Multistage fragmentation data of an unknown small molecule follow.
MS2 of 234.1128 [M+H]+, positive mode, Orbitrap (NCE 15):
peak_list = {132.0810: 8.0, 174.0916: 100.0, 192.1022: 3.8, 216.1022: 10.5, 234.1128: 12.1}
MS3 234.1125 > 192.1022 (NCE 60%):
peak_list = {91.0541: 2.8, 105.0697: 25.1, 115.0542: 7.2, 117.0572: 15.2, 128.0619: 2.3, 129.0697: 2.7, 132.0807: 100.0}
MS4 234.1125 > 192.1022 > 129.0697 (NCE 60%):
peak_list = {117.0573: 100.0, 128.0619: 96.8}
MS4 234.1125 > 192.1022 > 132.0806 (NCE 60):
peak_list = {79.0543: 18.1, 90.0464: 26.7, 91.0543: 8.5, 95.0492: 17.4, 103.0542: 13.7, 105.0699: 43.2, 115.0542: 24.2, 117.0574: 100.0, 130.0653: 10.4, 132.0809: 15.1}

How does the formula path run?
C13H16NO3+ -(C2H2O)-> C11H14NO2+ -(CH5NO2)-> C10H9+
C13H16NO3+ -(C2H2O)-> C11H14NO2+ -(C2H4O2)-> C9H10N+
Which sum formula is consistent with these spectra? C13H15NO3. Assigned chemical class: Organoheterocyclic compounds > Tetrahydroisoquinolines. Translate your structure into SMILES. CC(=O)N1CCc2ccccc2C1CC(=O)O.
